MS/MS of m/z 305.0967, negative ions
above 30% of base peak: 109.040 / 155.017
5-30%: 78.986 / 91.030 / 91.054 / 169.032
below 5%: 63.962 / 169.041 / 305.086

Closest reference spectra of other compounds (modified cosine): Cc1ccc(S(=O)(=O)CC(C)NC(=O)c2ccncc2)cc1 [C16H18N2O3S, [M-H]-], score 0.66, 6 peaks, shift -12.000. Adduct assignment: [M-H]-. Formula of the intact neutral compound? C15H18N2O3S. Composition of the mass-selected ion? C15H17N2O3S-. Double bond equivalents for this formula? 8. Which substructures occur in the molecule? amide, sulfone, benzene ring. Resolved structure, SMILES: c1c[nH]c(C(=O)NC(C)CS(=O)(=O)c2ccc(C)cc2)c1. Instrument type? Bruker timsTOF Pro 2. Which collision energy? 40 eV. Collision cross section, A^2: 170.8.
